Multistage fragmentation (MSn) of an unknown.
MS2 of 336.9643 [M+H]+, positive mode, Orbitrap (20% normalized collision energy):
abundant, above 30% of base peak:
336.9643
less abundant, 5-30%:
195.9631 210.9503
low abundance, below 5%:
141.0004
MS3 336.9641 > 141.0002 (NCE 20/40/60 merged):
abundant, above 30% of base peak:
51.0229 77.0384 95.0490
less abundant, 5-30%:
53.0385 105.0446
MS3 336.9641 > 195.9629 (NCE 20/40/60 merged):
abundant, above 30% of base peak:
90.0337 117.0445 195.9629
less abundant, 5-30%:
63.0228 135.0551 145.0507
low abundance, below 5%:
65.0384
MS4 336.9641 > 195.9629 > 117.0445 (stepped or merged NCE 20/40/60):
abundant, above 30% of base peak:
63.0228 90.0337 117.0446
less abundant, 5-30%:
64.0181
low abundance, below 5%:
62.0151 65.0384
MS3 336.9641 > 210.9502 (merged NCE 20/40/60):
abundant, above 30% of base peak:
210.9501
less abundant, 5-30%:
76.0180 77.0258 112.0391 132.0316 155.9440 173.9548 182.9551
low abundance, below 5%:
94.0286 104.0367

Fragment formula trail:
C13H10BrN2O2S+ -(C7H5BrN2)-> C6H5O2S+
C13H10BrN2O2S+ -(C6H5O2S)-> C7H5BrN2+ -(Br)-> C7H5N2+
Formula: C13H9BrN2O2S
Smiles: Brc1cnc2c(ccn2S(=O)(=O)c2ccccc2)c1
